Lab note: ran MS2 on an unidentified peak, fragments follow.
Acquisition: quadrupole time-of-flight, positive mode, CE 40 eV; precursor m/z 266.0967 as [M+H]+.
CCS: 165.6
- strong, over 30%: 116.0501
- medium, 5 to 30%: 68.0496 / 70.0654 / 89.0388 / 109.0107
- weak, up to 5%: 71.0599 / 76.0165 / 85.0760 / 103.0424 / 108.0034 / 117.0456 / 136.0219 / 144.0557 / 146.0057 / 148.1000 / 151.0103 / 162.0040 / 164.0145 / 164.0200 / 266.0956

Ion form [M+H]+; neutral M computed as 266.0967 - 1.0073 = 265.0894.
My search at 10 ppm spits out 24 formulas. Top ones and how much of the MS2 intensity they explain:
C7H10F3N7O -1.8 ppm, 90%
C10H9F2N7 +2.5 ppm, 87%
C12H15N3O2S +3.5 ppm, 95%
C14H13F2NO2 -7.6 ppm, 92%
C12H15N3O2S accounts for m/z 71.0599 as C3H7N2+, something the runner-up C14H13F2NO2 cannot do.
On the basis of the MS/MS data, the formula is C12H15N3O2S (+3.5 ppm; 7 rings and double bonds).
Fragment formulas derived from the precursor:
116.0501 C8H6N+, loss of C4H10N2O2S
109.0107 C6H5S+, loss of C6H11N3O2
89.0388 C7H5+, loss of C5H11N3O2S
70.0654 C4H8N+, loss of C8H8N2O2S; pyrrolinium (proline/pyrrolidine immonium)
68.0496 C4H6N+, loss of C8H10N2O2S
Structural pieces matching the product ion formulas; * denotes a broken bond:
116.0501 *c1cc(C#N)ccc1C
89.0388 *c1ccc(C)c(*)c1
70.0654 *C1CCNC1
68.0496 *C1CCNC1
These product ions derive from Cc1ccc(C#N)cc1S(=O)(=O)NC1CCNC1, molecular formula C12H15N3O2S.
